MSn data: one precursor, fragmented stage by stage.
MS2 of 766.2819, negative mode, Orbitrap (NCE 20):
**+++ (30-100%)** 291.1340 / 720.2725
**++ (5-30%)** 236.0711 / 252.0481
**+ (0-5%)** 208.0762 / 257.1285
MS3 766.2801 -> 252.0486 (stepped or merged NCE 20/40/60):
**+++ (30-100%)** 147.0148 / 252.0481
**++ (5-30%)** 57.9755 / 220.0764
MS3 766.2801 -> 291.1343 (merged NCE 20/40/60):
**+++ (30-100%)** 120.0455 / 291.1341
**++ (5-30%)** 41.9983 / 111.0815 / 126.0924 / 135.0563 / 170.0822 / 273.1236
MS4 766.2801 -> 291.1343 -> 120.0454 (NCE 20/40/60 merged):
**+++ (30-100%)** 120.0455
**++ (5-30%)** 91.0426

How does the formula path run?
C42H44N3O9S- -(C27H34N2O8)-> C15H10NOS-
C42H44N3O9S- -(C27H25NO5S)-> C15H19N2O4- -(C8H13NO3)-> C7H6NO-
Adduct	[M+HCOO]-
Formula	C41H43N3O7S
Class	Oxazoles
Smiles	O=C(CCCCCCC(=O)Nc1ccc(C2OC(CSc3nc(-c4ccccc4)c(-c4ccccc4)o3)CC(c3ccc(CO)cc3)O2)cc1)NO
Name	Tubacin
